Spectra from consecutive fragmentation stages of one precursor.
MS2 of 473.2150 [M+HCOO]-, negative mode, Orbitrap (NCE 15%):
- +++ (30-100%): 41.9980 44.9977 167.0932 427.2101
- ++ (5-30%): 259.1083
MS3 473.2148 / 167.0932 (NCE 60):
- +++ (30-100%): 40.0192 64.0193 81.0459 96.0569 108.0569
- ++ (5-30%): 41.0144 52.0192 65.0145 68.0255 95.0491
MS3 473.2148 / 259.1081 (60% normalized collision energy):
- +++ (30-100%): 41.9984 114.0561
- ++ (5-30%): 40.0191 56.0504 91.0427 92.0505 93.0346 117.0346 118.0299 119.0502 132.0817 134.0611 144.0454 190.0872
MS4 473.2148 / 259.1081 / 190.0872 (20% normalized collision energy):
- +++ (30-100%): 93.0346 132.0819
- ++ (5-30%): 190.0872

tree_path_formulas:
C22H29N6O6-, minus C15H18N2O5 gives C7H11N4O-
C22H29N6O6-, minus C8H14N4O3 gives C14H15N2O3-, minus C3H3NO gives C11H12NO2-
formula: C21H28N6O4
smiles: CNC(=O)Cn1nc(NC(=O)NC(C)c2ccc(OCC(=O)NC3CC3)cc2)cc1C
